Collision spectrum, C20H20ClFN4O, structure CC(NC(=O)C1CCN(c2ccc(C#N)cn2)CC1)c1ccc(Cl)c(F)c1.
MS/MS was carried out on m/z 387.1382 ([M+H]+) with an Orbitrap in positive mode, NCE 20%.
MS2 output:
[132.0557,3]
[157.0214,97]
[186.1026,17]
[214.0975,100]
[231.1241,33]
[387.1378,34]
